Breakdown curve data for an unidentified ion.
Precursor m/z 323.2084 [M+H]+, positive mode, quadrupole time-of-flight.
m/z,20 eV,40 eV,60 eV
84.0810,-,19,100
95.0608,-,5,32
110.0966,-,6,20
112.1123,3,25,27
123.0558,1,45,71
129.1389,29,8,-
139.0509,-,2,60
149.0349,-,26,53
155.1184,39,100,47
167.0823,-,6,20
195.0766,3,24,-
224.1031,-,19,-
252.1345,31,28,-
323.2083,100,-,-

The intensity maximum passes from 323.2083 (C16H27N4O3+) at low energy to 84.0810 (C5H10N+) at high energy.
Q: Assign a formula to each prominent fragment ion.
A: 252.1345 C12H18N3O3+, 224.1031 C10H14N3O3+, 195.0766 C9H11N2O3+, 167.0823 C8H11N2O2+, 155.1184 C8H15N2O+, 149.0349 C7H5N2O2+, 139.0509 C6H7N2O2+, 129.1389 C7H17N2+
Q: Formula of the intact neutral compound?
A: C16H26N4O3
Q: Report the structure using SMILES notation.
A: CCOC(=O)c1cc(NC(=O)NCCCN2CCCC2)cn1C
